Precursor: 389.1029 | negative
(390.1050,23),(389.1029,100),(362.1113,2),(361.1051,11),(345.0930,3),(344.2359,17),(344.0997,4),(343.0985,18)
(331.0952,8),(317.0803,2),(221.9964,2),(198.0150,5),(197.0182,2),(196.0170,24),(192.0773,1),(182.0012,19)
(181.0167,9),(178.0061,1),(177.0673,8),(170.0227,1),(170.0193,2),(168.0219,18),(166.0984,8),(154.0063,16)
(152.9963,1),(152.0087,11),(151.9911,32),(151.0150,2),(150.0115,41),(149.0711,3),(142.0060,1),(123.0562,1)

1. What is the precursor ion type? [M-H]-
2. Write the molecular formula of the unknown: C18H19ClN4O4
3. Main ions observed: 196.0170 C9H7ClNO2-, 182.0012 C8H5ClNO2-, 168.0219 C8H7ClNO-, 151.9911 C7H3ClNO-, 150.0115 C8H5ClN-
4. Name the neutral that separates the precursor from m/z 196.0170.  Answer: C9H11N3O2
5. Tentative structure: Cn1cccc1C(=O)NCCNC(=O)CN1C(=O)COc2ccc(Cl)cc21
6. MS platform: Bruker timsTOF Pro 2
7. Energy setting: stepped 20/40/60 eV
8. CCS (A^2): 194.0
